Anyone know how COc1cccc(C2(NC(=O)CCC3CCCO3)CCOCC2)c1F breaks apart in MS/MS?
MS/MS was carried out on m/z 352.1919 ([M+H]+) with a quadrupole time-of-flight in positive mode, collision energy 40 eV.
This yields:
127.076 999 C7H11O2+
139.056 368 C8H8FO+
85.029 213 C4H5O2+
165.071 209 C10H10FO+
153.072 204 C9H10FO+
179.087 188 C11H12FO+
176.064 164 C11H9FO+
191.087 139 C12H12FO+
81.070 107 C6H9+
83.049 69 C5H7O+
109.045 55 C7H6F+
109.065 54 C7H9O+
209.098 40 C12H14FO2+
148.068 36 C10H9F+
151.056 34 C9H8FO+
79.054 33 C6H7+
160.069 31 C11H9F+
164.064 28 C10H9FO+
147.061 27 C10H8F+
163.056 25 C10H8FO+
Ion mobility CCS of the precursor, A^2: 181.3
